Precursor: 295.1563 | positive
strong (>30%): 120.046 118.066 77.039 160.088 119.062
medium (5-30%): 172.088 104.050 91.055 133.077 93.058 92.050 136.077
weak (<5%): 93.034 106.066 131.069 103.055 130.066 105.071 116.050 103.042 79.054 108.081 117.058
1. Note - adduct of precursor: [M+H]+
2. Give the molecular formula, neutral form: C17H18N4O
3. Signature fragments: 77.039 = phenyl
4. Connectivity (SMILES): COc1ccccc1NCc1nnc(-c2ccccc2)n1C
5. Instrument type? Bruker timsTOF Pro 2
6. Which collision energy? 60 eV
